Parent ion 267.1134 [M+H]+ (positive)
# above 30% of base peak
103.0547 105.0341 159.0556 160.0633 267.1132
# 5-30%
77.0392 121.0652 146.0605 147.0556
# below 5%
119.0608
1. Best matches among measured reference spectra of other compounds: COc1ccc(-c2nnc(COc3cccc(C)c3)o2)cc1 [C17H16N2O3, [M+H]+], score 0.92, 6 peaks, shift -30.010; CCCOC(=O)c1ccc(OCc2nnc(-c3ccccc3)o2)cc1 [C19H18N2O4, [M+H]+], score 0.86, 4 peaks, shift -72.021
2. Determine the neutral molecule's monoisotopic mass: 266.1055
3. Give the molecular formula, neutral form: C16H14N2O2
4. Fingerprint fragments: 77.0392 = phenyl
5. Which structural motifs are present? benzene ring
6. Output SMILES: Cc1cccc(OCc2nnc(-c3ccccc3)o2)c1
7. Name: 2-[(3-methylphenoxy)methyl]-5-phenyl-1,3,4-oxadiazole
8. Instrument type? Bruker timsTOF Pro 2
9. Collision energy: 20 eV
10. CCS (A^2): 167.3
